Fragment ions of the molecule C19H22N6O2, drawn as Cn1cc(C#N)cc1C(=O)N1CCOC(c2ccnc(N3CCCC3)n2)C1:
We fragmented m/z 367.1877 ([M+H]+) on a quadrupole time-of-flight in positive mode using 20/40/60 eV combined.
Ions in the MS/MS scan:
105.0456 7
133.0407 48
150.0673 10
176.0834 24
190.0986 5
192.1141 25
261.1357 5
367.1893 100
CCS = 186.6
